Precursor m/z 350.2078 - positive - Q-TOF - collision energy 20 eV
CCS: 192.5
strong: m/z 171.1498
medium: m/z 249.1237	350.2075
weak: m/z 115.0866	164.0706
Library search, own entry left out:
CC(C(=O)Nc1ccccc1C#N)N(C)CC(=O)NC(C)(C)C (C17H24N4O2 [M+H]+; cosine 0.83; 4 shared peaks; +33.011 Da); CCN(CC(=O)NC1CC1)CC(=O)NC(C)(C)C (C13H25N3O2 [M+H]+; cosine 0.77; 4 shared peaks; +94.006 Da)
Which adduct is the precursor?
[M+H]+
Possible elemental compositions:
C18H27N3O4 (+1.1 ppm), C14H23N9O2 (+8.7 ppm), C13H25F2N7O2 (-9.3 ppm); 27 CHNOPSFCl formulas within 10 ppm
Based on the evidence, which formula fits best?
C18H27N3O4
Major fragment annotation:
249.1237 C13H17N2O3+, 171.1498 C9H19N2O+, 115.0866 C5H11N2O+
Inferred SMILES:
CC(C(=O)Nc1ccc2c(c1)OCCO2)N(C)CC(=O)NC(C)(C)C
